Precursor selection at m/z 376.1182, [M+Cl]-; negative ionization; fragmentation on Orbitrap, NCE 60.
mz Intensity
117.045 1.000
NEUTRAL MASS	341.1488
PRECURSOR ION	C17H19ClN5O3-
FRAGMENTS	117.045 C7H5N2-
FORMULA	C17H19N5O3
RDBE	11
GROUPS	ester, amide, methoxy, benzene ring, imidazole, pyrazole
SMILES	COC(=O)C(C)(Cn1cnc2ccccc21)NC(=O)Cn1cccn1
